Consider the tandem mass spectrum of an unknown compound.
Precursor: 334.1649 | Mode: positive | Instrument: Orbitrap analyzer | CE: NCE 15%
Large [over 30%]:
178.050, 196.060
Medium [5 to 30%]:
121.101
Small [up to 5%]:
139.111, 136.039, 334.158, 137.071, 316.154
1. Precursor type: [M+H]+
2. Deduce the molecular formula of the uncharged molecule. C18H23NO5
3. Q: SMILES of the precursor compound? CC(=O)Oc1ccc(NC(=O)CCC2CCCCC2)c(C(=O)O)c1
